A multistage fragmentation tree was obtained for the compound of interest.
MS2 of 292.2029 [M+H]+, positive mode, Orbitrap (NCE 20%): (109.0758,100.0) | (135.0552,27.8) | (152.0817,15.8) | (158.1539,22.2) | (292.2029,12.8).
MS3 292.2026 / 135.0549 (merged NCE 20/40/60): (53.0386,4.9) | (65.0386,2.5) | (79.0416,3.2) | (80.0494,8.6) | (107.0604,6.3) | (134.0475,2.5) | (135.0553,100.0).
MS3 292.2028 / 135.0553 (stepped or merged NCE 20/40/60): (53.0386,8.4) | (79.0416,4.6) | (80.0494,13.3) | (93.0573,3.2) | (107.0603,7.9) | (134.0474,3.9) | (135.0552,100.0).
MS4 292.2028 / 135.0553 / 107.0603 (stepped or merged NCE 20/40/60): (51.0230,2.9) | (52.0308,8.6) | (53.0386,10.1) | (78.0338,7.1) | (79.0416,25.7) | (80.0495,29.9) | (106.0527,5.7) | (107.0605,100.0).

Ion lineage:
C16H26N3O2+, minus C9H19NO gives C7H7N2O+, minus CO gives C6H7N2+
FORMULA	C16H25N3O2
SMILES	C1CCCC(C(C)(CO)NC(=O)Nc2ccncc2C)C1
